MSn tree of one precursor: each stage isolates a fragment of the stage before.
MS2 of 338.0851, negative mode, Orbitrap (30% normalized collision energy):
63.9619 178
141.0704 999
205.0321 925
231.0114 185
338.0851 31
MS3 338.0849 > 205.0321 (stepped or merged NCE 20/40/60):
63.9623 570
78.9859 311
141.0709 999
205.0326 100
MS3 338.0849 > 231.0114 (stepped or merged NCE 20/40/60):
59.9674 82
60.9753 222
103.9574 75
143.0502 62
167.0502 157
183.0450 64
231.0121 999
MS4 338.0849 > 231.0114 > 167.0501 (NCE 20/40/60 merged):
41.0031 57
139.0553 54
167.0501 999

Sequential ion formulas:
C19H16NO3S- -(C8H7NO)-> C11H9O2S-
C19H16NO3S- -(C7H9N)-> C12H7O3S-
- Adduct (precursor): [M-H]-
- Based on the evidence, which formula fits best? C19H17NO3S
- Elucidated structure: Cc1cccc(NC(=O)CS(=O)(=O)c2ccc3ccccc3c2)c1
